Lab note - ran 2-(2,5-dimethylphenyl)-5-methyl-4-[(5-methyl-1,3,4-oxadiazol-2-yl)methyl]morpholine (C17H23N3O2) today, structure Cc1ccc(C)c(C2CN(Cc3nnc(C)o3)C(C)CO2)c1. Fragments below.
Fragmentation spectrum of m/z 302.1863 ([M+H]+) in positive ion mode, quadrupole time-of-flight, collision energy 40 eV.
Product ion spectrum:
<mz>131.0858 133.1016 144.0815 145.0887 158.0966 160.1121 188.1438 218.1543</mz>
<intensity>657 435 377 980 539 1000 379 937</intensity>
<assignment>"C10H11+" "C10H13+" "C10H10N+" "C10H11N+" "C11H12N+" "C11H14N+" "C13H18N+" "C14H20NO+"</assignment>
